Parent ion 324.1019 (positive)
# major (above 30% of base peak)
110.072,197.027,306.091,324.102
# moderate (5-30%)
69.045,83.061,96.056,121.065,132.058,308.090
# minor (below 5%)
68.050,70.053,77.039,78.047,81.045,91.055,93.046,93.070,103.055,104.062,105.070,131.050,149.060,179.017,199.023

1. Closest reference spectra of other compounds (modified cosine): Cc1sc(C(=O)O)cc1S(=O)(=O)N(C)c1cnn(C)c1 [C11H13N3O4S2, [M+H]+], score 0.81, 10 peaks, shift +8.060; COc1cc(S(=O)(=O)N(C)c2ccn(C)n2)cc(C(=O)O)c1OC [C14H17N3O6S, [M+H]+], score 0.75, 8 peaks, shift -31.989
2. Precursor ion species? [M+H]+
3. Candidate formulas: C14H17N3O4S (+2.0 ppm), C12H19FNO6P (+3.8 ppm), C7H17F3N5O4P (-7.4 ppm); 65 CHNOPSFCl formulas within 10 ppm
4. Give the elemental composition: C14H17N3O4S
5. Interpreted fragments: 306.091 C14H16N3O3S+, 197.027 C9H9O3S+, 132.058 C4H10N3S+, 110.072 C5H8N3+, 96.056 C4H6N3+
6. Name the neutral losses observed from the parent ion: H2O (water) to 306.091
7. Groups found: carboxylic acid; sulfonamide; benzene ring; pyrazole
8. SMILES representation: CCc1ccc(S(=O)(=O)N(C)c2cnn(C)c2)cc1C(=O)O
9. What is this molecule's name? 2-ethyl-5-[methyl(1-methyl-1H-pyrazol-4-yl)sulfamoyl]benzoic acid
10. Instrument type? Bruker timsTOF Pro 2
11. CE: 20/40/60 eV combined
12. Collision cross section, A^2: 171.6
